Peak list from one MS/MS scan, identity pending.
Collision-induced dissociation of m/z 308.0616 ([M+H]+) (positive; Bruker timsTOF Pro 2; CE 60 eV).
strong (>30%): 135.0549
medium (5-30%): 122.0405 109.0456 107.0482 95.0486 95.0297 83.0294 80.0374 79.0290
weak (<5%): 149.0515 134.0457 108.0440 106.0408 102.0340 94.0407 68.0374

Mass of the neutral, [M+H]+ basis: 308.0616 - 1.0073 = 307.0543 Da
Of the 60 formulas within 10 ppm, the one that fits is C12H10FN5O2S (+1.3 ppm, RDBE 10).
So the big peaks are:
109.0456 C7H6F+, loss of C5H5N5O2S; fluorobenzyl
95.0297 C6H4F+, loss of C6H7N5O2S
Substructure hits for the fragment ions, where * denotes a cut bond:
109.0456 *c1cccc(F)c1C
95.0297 *c1cccc(F)c1*
In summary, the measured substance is Cc1c(F)cccc1S(=O)(=O)Nc1nc2ncccn2n1, of composition C12H10FN5O2S.
